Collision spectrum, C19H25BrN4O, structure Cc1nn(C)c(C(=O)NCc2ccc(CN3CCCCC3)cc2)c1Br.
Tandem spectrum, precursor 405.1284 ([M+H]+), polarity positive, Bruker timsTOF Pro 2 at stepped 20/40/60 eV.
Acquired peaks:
above 30% of base peak: 200.9663 [C6H6BrN2O+] 320.0398 [C14H15BrN3O+] 405.1289 [C19H26BrN4O+]. 5-30%: 123.0558 [C6H7N2O+] 131.9447 174.9873 [C5H8BrN2+] 241.1214 [C14H15N3O+].
Ion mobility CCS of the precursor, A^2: 198.5
